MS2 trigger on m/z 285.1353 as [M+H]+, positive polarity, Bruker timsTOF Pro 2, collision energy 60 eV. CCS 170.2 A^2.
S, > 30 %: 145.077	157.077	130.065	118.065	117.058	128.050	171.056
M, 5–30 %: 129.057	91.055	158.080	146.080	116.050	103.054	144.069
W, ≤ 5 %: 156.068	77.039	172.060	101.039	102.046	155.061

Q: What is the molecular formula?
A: C15H16N4O2
Q: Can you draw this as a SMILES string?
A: c12ccccc1ncc(NC(=O)CNC(=O)NC1CC1)c2
Q: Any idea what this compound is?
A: 2-[(cyclopropylcarbamoyl)amino]-N-(quinolin-3-yl)acetamide
